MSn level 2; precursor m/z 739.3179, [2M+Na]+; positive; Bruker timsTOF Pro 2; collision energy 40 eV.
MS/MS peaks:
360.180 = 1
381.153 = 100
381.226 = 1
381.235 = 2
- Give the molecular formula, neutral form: C18H22N4O4
- Write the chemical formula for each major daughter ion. 381.153 C18H22N4NaO4+
